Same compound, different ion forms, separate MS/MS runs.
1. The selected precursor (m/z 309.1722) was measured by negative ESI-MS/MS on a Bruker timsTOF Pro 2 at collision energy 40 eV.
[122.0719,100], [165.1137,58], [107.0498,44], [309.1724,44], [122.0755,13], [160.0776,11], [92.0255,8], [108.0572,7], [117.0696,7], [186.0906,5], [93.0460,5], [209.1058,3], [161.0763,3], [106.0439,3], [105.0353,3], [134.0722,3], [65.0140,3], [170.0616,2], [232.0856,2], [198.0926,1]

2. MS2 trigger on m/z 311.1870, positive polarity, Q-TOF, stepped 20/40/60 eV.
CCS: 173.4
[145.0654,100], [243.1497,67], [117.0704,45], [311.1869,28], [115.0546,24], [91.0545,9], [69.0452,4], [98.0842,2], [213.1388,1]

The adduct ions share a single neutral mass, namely 310.1795 from 309.1722 as [M-H]-, 310.1797 from 311.1870 as [M+H]+.
formula: C18H22N4O
fragments: from the [M+H]+ precursor, 243.1497 C15H19N2O+; 145.0654 C10H9O+; 117.0704 C9H9+; 115.0546 C9H7+; 91.0545 C7H7+
smiles: CN1CCN(C(=O)c2cccc3c2CCC3)CC1c1ncc[nH]1
